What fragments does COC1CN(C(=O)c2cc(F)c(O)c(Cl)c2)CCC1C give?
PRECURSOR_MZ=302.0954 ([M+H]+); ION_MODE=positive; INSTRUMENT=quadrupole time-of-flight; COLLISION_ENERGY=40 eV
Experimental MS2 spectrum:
<peaks>
172.9812  100% "C7H3ClFO2+"
144.9858  7% "C6H3ClFO+"
116.9910  10% "C5H3ClF+"
98.0970  7% "C6H12N+"
</peaks>
Ion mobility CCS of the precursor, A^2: 165.2
